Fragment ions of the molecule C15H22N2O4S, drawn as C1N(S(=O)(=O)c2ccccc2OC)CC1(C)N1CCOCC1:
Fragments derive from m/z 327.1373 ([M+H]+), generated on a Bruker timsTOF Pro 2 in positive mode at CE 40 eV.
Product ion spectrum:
77.039 100 C6H5+
171.012 71 C7H7O3S+
79.054 60 C6H7+
123.044 35
95.049 11 C6H7O+
121.065 9 C8H9O+
91.055 7 C7H7+
128.107 6 C7H14NO+
173.008 6
144.082 5
140.107 4 C8H14NO+
100.076 4 C5H10NO+
88.076 3 C4H10NO+
160.076 3
174.092 2
107.050 2 C7H7O+
